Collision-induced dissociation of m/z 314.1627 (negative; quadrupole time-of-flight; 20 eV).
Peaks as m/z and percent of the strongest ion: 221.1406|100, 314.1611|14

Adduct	[M-H]-
Formula	C16H21N5O2
Smiles	COCc1n[nH]c(C2CN(C(=O)c3cc[nH]c3)CC2C2CC2)n1
